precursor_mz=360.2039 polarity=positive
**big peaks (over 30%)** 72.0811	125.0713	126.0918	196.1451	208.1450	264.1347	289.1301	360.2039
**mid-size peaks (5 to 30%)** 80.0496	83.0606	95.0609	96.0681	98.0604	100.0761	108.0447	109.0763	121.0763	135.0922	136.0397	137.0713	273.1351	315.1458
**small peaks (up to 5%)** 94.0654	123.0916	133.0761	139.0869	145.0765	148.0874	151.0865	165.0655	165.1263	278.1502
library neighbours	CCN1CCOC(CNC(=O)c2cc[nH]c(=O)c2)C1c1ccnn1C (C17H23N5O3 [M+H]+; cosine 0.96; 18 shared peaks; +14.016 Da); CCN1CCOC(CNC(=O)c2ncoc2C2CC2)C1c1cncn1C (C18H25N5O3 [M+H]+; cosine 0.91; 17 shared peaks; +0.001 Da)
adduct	[M+H]+
neutral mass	359.1957
candidate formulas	C15H26FN5O4 (-0.7 ppm), C18H25N5O3 (+2.5 ppm), C18H25F4N3 (-5.1 ppm), C15H31F2NO4S (+6.8 ppm), C15H27ClFN7 (-9.5 ppm); 39 CHNOPSFCl formulas within 10 ppm
formula	C18H25N5O3
diagnostic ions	100.0761 = methylene-morpholinium
smiles	CCN1CCOC(CNC(=O)c2cc(C3CC3)no2)C1c1ccnn1C
instrument	Bruker timsTOF Pro 2
collision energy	20/40/60 eV combined
ccs	192.3
